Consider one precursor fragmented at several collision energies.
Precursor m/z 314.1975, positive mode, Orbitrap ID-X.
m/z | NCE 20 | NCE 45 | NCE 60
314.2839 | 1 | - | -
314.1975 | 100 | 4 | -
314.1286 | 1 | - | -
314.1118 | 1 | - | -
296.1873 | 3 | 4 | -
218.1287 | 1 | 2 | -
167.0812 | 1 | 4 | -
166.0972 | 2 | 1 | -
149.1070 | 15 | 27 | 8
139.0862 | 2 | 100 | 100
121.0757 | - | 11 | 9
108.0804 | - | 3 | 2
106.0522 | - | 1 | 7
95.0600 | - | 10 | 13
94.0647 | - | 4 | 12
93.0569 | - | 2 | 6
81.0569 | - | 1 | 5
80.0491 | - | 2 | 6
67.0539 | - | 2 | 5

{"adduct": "[M+H]+", "fragments": "149.1070 C9H13N2+; 121.0757 C7H9N2+; 95.0600 C5H7N2+; 94.0647 C6H8N+", "formula": "C17H23N5O", "smiles": "CN(C)c1ccnc(C(=O)N2CCCCC2c2ccnn2C)c1"}
